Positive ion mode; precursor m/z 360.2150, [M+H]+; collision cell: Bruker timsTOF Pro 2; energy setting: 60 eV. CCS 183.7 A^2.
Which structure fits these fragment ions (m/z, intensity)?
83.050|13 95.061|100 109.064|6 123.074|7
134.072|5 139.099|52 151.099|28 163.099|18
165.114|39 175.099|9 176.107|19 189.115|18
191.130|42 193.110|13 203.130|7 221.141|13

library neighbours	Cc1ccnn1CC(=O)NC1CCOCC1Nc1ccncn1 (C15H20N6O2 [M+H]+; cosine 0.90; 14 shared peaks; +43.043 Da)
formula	C17H25N7O2
precursor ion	C17H26N7O2+
fragments	191.130 C10H15N4+; 165.114 C8H13N4+; 151.099 C7H11N4+; 139.099 C6H11N4+; 95.061 C5H7N2+
smiles	Cn1cc(CC(=O)NC2CCOCC2Nc2cc(N(C)C)ncn2)cn1
